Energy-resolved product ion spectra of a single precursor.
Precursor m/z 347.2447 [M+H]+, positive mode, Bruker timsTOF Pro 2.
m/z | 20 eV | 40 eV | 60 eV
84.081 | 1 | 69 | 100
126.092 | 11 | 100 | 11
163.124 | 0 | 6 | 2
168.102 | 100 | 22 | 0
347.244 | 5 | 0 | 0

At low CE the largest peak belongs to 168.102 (C9H14NO2+); by high CE, 84.081 (C5H10N+) is largest.
Q: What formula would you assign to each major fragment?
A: 168.102 C9H14NO2+, 126.092 C7H12NO+, 84.081 C5H10N+
Q: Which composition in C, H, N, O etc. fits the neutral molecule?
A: C19H30N4O2
Q: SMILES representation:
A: CC(=O)N1CCCCC1CC(=O)N1CCCC1c1c(C)nn(C)c1C
